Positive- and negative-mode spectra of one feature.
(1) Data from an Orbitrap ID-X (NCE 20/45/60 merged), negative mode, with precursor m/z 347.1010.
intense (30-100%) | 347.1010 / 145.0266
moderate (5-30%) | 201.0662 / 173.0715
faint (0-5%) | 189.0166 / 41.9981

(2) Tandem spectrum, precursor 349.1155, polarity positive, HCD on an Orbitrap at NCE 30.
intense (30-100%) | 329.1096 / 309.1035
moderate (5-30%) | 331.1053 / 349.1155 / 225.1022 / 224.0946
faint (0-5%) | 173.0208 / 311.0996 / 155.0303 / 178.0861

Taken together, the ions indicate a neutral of 348.1083 from 347.1010 as [M-H]-, 348.1082 from 349.1155 as [M+H]+.
FORMULA: C18H15F3N2O2
FRAGMENTS: from the [M+H]+ precursor, 331.1053 C18H14F3N2O+; 329.1096 C18H15F2N2O2+; 309.1035 C18H14FN2O2+; 225.1022 C14H13N2O+; 224.0946 C14H12N2O+
SMILES: O=C(Nc1cccc(N2CCCC2=O)c1)c1ccc(C(F)(F)F)cc1
